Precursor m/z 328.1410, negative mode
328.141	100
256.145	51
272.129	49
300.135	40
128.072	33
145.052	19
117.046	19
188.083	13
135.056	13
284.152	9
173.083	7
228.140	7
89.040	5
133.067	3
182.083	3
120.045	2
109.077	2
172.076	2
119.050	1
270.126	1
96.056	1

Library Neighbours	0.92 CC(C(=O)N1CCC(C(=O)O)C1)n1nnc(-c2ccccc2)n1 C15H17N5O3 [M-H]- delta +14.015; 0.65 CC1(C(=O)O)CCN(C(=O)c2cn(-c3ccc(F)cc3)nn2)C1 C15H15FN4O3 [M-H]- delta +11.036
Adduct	[M-H]-
Candidate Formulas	C16H19N5O3 (-1.6 ppm), C10H20N9O2P (+1.6 ppm), C10H25Cl2N7O (-4.5 ppm), C9H24FN7OS2 (+4.6 ppm), C16H19F4N3 (-9.8 ppm); 40 CHNOPSFCl formulas within 10 ppm
Formula	C16H19N5O3
Neutral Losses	CO2 (carbon dioxide) to 284.152
Groups	carboxylic acid, amide, benzene ring, pyrrolidine
Smiles	CC(C(=O)N1CCC(C)(C(=O)O)C1)n1nnc(-c2ccccc2)n1
Name	3-methyl-1-[2-(5-phenyl-2H-1,2,3,4-tetrazol-2-yl)propanoyl]pyrrolidine-3-carboxylic acid
Instrument	Bruker timsTOF Pro 2
Collision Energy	stepped 20/40/60 eV
Ccs	188.4
